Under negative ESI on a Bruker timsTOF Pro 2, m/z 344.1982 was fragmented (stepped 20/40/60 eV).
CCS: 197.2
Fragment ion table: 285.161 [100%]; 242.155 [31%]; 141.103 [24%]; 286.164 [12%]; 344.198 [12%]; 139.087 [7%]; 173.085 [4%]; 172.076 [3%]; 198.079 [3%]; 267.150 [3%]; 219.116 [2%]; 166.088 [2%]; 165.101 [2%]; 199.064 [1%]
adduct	[M-H]-
formula	C19H27N3O3
smiles	CC(=O)NC(CC(=O)N(CC(N)=O)C1CCCC1)c1ccc(C)cc1
